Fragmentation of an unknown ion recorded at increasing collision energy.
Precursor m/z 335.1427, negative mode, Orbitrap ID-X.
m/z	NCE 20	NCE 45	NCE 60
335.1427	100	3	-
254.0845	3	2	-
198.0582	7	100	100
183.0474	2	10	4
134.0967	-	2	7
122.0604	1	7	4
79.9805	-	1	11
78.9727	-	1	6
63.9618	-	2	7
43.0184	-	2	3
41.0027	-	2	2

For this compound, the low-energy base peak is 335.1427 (C17H23N2O3S-) and the high-energy base peak is 198.0582 (C9H12NO2S-).
Precursor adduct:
[M-H]-
Write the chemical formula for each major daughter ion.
198.0582 C9H12NO2S-; 79.9805 H2NO2S-
Provide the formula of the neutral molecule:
C17H24N2O3S
Structural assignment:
Cc1cc(C)c(S(=O)(=O)NCCC(O)c2cccn2C)cc1C
